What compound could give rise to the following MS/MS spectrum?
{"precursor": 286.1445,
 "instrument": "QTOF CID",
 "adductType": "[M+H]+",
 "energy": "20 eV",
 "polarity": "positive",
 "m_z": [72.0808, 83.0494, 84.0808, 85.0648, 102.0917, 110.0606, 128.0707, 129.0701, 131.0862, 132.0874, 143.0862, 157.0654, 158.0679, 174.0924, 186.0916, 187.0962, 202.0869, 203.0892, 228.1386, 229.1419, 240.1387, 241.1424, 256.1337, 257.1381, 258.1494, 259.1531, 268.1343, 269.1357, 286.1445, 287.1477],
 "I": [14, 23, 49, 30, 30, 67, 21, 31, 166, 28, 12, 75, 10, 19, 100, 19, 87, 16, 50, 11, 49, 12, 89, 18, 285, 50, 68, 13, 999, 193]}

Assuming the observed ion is [M+H]+, M is 286.1445 - 1.0073 = 285.1372 Da.
Tolerance 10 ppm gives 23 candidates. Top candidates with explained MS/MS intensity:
C8H21FN5O3P +2.2 ppm, 79%
C17H19NO3 +2.6 ppm, 77%
C7H17F2N7O3 +4.0 ppm, 75%
Parsimony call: C17H19NO3 (+2.6 ppm, RDBE 9) beats C8H21FN5O3P, which covers the fragments equally but needs more heteroatom kinds.
Top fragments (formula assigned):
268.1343 C17H18NO2+, loss of water (H2O)
258.1494 C16H20NO2+, loss of carbon monoxide (CO)
256.1337 C16H18NO2+, loss of formaldehyde (CH2O)
202.0869 C12H12NO2+, loss of C5H8O
186.0916 C12H12NO+, loss of C5H8O2
157.0654 C11H9O+, loss of C6H11NO2
131.0862 C10H11+, loss of C7H9NO3
Proposed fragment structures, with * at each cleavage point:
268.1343 *CCC(C*)CN1C(=O)CC2(CCc3ccccc32)C1=O
202.0869 *N1C(=O)CC2(CCc3ccccc32)C1=O
131.0862 *CC1(*)CCc2ccccc21
Spectrum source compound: O=C1CC2(CCc3ccccc32)C(=O)N1CC1CCOC1, C17H19NO3.
Note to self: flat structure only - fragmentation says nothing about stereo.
